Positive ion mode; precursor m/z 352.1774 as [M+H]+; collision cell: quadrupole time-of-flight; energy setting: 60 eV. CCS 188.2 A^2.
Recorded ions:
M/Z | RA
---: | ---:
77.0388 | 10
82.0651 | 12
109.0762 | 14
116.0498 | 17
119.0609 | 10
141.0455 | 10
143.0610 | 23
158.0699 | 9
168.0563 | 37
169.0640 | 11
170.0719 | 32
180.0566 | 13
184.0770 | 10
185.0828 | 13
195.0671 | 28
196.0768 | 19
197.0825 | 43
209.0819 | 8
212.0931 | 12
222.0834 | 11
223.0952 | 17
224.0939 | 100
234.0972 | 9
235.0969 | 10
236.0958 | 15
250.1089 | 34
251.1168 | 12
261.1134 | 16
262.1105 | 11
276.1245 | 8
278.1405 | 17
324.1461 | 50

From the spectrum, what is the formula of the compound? C19H21N5O2. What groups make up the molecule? ester, aniline nitrogen, benzene ring, piperidine, pyrazole, pyrimidine. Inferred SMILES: CCOC(=O)C1CCN(c2ncnc3c2cnn3-c2ccccc2)CC1.
